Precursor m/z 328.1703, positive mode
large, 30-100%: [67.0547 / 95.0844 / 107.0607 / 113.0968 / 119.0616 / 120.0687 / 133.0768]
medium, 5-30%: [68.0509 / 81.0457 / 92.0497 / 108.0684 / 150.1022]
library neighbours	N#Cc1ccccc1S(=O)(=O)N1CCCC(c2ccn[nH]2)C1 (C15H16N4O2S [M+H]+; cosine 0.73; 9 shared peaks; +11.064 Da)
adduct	[M+H]+
formula	C15H25N3O3S
groups	sulfonamide, piperidine, pyrazole
smiles	O=S(=O)(CCC1CCCOC1)N1CCCC(c2ccn[nH]2)C1
instrument	Bruker timsTOF Pro 2
collision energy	60 eV
ccs	176.3
